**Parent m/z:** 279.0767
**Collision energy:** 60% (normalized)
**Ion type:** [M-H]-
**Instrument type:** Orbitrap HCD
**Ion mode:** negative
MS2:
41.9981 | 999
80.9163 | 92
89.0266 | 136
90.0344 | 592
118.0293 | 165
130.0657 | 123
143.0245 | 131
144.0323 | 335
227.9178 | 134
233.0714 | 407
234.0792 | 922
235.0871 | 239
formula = C16H12N2O3
fragments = 235.0871 C15H11N2O-, 234.0792 C15H10N2O-, 233.0714 C15H9N2O-, 144.0323 C8H4N2O-, 143.0245 C8H3N2O-
smiles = Cc1ccc(-c2noc(-c3ccc(C(=O)O)cc3)n2)cc1
